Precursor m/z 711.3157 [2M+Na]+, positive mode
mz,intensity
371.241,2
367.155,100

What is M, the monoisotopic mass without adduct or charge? 344.1649
Empirical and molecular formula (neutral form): C18H21FN4O2
Instrument: Bruker timsTOF Pro 2
Energy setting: 60 eV
CCS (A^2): 257.4
